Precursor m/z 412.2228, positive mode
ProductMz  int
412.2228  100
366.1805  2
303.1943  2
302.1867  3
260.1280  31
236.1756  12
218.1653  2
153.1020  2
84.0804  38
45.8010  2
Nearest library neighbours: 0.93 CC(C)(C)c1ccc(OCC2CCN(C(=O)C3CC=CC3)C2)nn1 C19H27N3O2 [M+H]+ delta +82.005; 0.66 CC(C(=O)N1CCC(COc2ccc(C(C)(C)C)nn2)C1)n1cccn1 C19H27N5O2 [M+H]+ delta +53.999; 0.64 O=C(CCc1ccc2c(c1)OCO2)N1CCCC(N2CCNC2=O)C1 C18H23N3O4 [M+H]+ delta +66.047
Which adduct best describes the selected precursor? [M+H]+
MolecularFormula: C23H29N3O4
What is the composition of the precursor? C23H30N3O4+
Propose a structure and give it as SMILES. CC(C)(C)c1ccc(OCC2CCN(C(=O)CC3COc4ccccc4O3)C2)nn1
Instrument: Orbitrap ID-X
Which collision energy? 20% (normalized)
